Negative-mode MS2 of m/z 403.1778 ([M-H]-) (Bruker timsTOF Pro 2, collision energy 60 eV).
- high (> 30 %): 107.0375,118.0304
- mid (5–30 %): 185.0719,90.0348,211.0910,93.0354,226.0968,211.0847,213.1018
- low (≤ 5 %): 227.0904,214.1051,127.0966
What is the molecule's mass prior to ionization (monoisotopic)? 404.1848
Deduce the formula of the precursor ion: C23H23N4O3-
For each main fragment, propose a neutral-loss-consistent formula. 185.0719 C11H9N2O-; 118.0304 C7H4NO-; 90.0348 C6H4N-
Calculated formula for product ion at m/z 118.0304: C7H4NO-
m/z 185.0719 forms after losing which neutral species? C12H14N2O2
Which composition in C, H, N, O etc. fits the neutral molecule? C23H24N4O3
Total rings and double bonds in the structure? 14
Detected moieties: amide; urea; benzene ring; piperidine
Structure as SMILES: O=C(Nc1cccc(C(=O)N2CCCCC2c2nc3ccccc3o2)c1)NC1CC1
Title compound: 1-{3-[2-(1,3-benzoxazol-2-yl)piperidine-1-carbonyl]phenyl}-3-cyclopropylurea
